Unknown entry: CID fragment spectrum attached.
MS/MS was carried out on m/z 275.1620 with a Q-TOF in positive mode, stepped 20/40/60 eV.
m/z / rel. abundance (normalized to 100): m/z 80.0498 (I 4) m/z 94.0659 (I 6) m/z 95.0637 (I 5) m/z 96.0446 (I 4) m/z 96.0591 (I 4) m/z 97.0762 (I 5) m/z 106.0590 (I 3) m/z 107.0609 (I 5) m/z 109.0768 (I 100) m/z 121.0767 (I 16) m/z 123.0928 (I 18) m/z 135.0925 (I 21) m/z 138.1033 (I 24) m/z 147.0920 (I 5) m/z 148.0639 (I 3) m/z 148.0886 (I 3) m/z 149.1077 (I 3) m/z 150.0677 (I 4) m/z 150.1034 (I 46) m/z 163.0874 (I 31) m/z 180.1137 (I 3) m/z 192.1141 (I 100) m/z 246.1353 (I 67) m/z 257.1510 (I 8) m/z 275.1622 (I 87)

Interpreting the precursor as [M+H]+ gives M = 275.1620 - 1.0073, i.e. 274.1547 Da.
Got 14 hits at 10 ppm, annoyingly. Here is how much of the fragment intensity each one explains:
C13H18N6O +1.9 ppm, 97%
C10H19FN6O2 -2.3 ppm, 69%
C11H23N4O2P -4.2 ppm, 68%
The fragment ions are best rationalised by C13H18N6O (delta +1.9 ppm, RDBE 8).
Taking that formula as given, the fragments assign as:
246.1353 C12H16N5O+, loss of CH3N
192.1141 C10H14N3O+, loss of C3H5N3
163.0874 C9H11N2O+, loss of C4H8N4
150.1034 C8H12N3+, loss of C5H7N3O
138.1033 C7H12N3+, loss of C6H7N3O
135.0925 C8H11N2+, loss of C5H8N4O
123.0928 C7H11N2+, loss of C6H8N4O
121.0767 C7H9N2+, loss of C6H10N4O
109.0768 C6H9N2+, loss of C7H10N4O
Substructures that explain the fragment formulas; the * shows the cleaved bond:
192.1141 *C(=O)C1CNCC1c1cnn(C)c1C
138.1033 *NCC(*)c1cnn(C)c1C
123.0928 *CC(*)c1cnn(C)c1C
121.0767 *CC(*)c1cnn(C)c1C
Hit: (3R,4S)-4-(1,5-dimethyl-1H-pyrazol-4-yl)-N-(1H-pyrazol-4-yl)pyrrolidine-3-carboxamide, C13H18N6O, Cc1c(C2CNCC2C(=O)Nc2cn[nH]c2)cnn1C
